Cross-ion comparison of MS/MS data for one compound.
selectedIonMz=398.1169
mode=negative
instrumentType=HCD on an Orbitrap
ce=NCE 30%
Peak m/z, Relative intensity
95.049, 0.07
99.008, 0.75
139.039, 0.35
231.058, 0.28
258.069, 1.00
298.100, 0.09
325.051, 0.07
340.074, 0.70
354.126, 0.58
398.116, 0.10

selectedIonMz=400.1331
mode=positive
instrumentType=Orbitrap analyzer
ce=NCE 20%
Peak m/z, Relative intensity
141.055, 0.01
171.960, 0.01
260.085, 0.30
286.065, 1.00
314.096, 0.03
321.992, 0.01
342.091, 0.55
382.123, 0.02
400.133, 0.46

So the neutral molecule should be 399.1242 from 398.1169 as [M-H]-, 399.1258 from 400.1331 as [M+H]+.
FORMULA	C20H21N3O4S
FRAGMENTS	from the [M+H]+ precursor, 342.091 C17H16N3O3S+, 314.096 C16H16N3O2S+, 286.065 C14H12N3O2S+, 260.085 C13H14N3OS+
SMILES	n1c(-c2c(C)[nH]c3ccc(OC)cc23)csc1NC(=O)C1CC(=O)OC1(C)C
